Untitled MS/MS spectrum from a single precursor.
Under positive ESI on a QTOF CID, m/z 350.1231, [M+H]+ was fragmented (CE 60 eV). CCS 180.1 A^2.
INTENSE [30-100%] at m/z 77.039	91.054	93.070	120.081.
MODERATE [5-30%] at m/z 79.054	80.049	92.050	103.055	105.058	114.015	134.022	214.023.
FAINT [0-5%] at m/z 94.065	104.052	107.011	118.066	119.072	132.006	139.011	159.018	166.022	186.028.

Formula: C16H14F3N5O
Smiles: c1c(C)cnc(CNC(=O)c2cc3nccc(C(F)(F)F)n3n2)c1C
